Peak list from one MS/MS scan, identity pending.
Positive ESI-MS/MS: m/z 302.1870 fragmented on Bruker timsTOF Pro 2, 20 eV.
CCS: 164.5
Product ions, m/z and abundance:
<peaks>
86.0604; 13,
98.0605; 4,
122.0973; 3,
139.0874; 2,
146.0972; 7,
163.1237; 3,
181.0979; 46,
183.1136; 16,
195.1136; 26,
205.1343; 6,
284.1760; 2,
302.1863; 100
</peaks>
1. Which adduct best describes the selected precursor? [M+H]+
2. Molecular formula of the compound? C17H23N3O2
3. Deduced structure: c1cccc2c1N(C)CCN(C(=O)CC1CCCC(=O)N1)C2
